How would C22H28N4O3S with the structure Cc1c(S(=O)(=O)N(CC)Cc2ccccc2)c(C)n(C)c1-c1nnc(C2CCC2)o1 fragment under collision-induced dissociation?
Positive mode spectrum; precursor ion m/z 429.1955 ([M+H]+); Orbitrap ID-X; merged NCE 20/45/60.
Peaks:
strong (>30%): 429.1952 [C22H29N4O3S+]
medium (5-30%): 91.0541 [C7H7+] 150.0549 152.0705 198.0220 203.1054 246.1238 333.1270
